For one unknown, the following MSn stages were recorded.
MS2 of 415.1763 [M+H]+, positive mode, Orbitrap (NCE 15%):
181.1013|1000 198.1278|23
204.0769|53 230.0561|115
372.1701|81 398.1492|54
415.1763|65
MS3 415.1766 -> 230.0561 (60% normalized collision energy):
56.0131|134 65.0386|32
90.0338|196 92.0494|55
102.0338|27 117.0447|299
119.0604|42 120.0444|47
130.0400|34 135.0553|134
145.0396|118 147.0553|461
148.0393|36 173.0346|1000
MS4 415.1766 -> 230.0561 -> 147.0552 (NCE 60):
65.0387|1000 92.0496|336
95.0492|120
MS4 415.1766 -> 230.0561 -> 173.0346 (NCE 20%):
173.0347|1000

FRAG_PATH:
C24H23N4O3+ -(C13H15N)-> C11H8N3O3+ -(C3HNO2)-> C8H7N2O+
C24H23N4O3+ -(C13H15N)-> C11H8N3O3+ -(C2H3NO)-> C9H5N2O2+
Q: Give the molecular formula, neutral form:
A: C24H22N4O3
Q: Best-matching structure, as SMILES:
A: Cc1ccc(-c2cccc(CNC(=O)Nc3cccc(N4C(=O)CNC4=O)c3)c2)cc1
